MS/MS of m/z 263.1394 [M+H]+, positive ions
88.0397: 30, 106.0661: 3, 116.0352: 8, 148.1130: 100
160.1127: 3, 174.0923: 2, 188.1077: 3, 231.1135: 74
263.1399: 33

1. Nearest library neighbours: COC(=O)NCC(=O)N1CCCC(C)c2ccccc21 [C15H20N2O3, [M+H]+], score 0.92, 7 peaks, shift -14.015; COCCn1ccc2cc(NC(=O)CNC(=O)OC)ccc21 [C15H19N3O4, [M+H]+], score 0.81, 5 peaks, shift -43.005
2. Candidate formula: C14H18N2O3
3. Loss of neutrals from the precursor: CH4O (methanol) to 231.1135
4. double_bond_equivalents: 7
5. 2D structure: COC(=O)NCC(=O)N1CCCCc2ccccc21
6. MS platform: Bruker timsTOF Pro 2
7. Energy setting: 20 eV
8. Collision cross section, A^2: 156.8
